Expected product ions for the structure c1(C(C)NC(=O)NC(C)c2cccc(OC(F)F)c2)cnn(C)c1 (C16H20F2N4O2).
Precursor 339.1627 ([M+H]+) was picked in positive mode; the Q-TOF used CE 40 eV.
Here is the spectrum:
strong (>30%): 109.0764 [C6H9N2+] 185.1080 [C9H14FN2O+]
medium (5-30%): 152.0826 83.0611 [C4H7N2+] 144.0814 211.1237 [C11H16FN2O+] 159.0924 228.1134
CCS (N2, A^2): 171.3
